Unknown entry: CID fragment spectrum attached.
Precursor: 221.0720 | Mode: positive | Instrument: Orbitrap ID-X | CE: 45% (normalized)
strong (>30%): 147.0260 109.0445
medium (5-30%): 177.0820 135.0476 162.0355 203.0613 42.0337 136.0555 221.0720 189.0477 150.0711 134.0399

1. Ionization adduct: [M+H]+
2. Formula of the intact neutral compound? C11H9FN2O2
3. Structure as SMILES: Cc1nn(-c2cccc(F)c2)cc1C(=O)O
